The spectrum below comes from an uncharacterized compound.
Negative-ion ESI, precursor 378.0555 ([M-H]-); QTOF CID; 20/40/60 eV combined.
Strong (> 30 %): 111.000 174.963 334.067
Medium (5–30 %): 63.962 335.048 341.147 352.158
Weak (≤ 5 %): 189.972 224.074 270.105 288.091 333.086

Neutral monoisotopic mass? 379.0645. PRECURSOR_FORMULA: C18H17ClNO4S-. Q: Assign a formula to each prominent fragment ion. 334.067 C17H17ClNO2S-; 224.074 C11H14NO2S-; 189.972 C6H5ClNO2S-; 174.963 C6H4ClO2S-; 111.000 C6H4Cl-; 63.962 O2S-. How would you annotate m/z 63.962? O2S-. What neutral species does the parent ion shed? CO2 (carbon dioxide) to 334.067. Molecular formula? C18H18ClNO4S. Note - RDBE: 10. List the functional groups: carboxylic acid, sulfonamide, benzene ring, piperidine, aryl chloride. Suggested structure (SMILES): O=S(=O)(c1cccc(Cl)c1)N1CCC(C(=O)O)(c2ccccc2)CC1.
